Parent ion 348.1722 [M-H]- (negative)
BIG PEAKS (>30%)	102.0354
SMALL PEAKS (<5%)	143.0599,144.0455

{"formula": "C21H23N3O2", "smiles": "CC1CN(Cc2cccc(CNC(=O)c3cccc(C#N)c3)c2)CCO1", "instrument": "Bruker timsTOF Pro 2", "collision_energy": "60 eV", "ccs": "193.5"}
